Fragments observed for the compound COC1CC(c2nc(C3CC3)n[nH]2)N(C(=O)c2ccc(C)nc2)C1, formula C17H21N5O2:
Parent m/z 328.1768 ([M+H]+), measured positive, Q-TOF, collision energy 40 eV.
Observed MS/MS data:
strong (>30%): 120.045 [C7H6NO+] 92.050 [C6H6N+]
medium (5-30%): 160.088 [C9H10N3+]
weak (<5%): 175.098 [C9H11N4+] 193.097 [C10H13N2O2+] 161.071 [C9H9N2O+] 110.071 [C5H8N3+] 136.087 [C7H10N3+]
Ion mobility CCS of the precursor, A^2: 182.3
